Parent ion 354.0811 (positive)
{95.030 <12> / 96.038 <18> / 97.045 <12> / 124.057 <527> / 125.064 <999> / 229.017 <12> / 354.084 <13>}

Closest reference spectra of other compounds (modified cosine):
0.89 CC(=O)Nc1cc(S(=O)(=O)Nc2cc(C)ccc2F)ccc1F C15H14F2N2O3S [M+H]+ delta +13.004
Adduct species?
[M+H]+
Neutral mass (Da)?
353.0733
Possible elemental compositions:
C21H17Cl2N (+0.1 ppm), C16H16FNO5S (+1.4 ppm), C14H15F4NO3S (+8.3 ppm), C20H16FNS2 (+8.5 ppm); 110 CHNOPSFCl formulas within 10 ppm
Chemical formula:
C16H16FNO5S
Give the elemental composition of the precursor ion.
C16H17FNO5S+
Annotated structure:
COc1ccc(CC(=O)O)cc1S(=O)(=O)N(C)c1ccc(F)cc1
Instrument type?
Bruker timsTOF Pro 2
Energy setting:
stepped 20/40/60 eV
Collision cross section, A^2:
171.4
